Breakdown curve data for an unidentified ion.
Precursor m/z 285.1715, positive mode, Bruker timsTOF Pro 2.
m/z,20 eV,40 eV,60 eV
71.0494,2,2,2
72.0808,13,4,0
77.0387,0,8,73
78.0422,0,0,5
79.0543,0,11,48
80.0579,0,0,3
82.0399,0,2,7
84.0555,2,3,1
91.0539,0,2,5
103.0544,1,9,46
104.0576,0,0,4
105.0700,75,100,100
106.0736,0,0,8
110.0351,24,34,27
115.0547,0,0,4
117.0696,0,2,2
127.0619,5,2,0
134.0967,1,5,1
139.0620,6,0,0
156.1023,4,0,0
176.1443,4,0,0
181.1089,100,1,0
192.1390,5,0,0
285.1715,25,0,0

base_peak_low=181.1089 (C8H13N4O+); base_peak_high=105.0700 (C8H9+)
Adduct:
[M+H]+
Exercise: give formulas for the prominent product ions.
181.1089 C8H13N4O+, 110.0351 C4H4N3O+, 105.0700 C8H9+, 103.0544 C8H7+, 79.0543 C6H7+, 77.0387 C6H5+, 72.0808 C4H10N+
Predicted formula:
C16H20N4O
Please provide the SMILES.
C1CC1CN(C(=O)Nc1cn[nH]c1)C(C)c1ccccc1
Proposed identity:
1-(cyclopropylmethyl)-1-(1-phenylethyl)-3-(1H-pyrazol-4-yl)urea
